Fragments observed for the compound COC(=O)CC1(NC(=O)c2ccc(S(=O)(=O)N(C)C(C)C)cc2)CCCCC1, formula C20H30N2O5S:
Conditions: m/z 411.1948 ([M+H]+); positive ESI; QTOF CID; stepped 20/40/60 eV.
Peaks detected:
77.0394:3 79.0549:3 81.0705:8 95.0862:18 103.0185:3 105.0340:5 120.0451:3 123.0810:21 134.0605:3 141.0011:4 155.1071:9 172.0431:3 176.1077:5 184.0069:4 215.0492:10 240.0695:14 257.0966:100 337.1597:6 379.1699:26 411.1962:8
CCS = 203.7
